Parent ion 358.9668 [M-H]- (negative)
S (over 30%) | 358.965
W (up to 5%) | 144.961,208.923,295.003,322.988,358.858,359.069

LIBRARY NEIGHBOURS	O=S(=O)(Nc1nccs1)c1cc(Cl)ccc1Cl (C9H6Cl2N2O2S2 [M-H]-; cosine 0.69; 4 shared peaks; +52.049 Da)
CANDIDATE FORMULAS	C13H10Cl2N2O4S (+0.7 ppm), C10H5ClN4O9 (-1.2 ppm), C7H13ClF3N2O3PS2 (-1.4 ppm), C13H3ClFN6O2P (+3.6 ppm), C7H10ClF4N2O4PS (+4.8 ppm); 71 CHNOPSFCl formulas within 5 ppm
FORMULA	C13H10Cl2N2O4S
SMILES	Cc1cc([N+](=O)[O-])ccc1NS(=O)(=O)c1cc(Cl)ccc1Cl
INSTRUMENT	Orbitrap ID-X
COLLISION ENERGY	20% (normalized)
